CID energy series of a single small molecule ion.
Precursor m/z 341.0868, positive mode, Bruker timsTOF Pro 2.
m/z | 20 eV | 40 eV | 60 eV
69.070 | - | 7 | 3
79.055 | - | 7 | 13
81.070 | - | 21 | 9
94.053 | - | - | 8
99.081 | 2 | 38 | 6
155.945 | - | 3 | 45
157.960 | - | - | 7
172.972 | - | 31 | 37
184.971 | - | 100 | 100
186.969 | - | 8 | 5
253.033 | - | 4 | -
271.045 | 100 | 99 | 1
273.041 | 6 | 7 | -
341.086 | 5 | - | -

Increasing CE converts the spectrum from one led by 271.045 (C11H16BrN2O+) to one led by 184.971 (C6H6BrN2+).
Ionized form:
[M+H]+
Main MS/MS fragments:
271.045 C11H16BrN2O+, 184.971 C6H6BrN2+, 172.972 C5H6BrN2+, 155.945 C5H3BrN+, 99.081 C6H11O+, 81.070 C6H9+, 79.055 C6H7+
What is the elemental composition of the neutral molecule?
C15H21BrN2O2
Translate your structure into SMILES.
CCCC(=O)N(CC1CCOCC1)c1ccc(Br)cn1
